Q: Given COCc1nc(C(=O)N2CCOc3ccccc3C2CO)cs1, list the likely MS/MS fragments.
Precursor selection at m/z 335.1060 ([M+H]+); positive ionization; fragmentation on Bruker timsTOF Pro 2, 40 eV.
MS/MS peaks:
91.055 3
98.007 12
123.002 3
125.017 5
126.001 23
127.009 46
149.060 2
155.028 14
156.012 49
167.028 100
169.044 2
199.055 9
242.028 4
Collision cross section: 176.1
